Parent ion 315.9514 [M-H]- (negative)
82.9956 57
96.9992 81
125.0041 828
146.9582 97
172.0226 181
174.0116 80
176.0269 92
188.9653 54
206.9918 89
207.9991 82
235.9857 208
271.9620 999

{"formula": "C11H8ClNO4S2", "smiles": "O=C(O)c1c(Cl)cccc1NS(=O)(=O)c1ccsc1", "name": "2-chloro-6-(thiophene-3-sulfonamido)benzoic acid", "instrument": "Bruker timsTOF Pro 2", "collision_energy": "40 eV", "ccs": "159.7"}
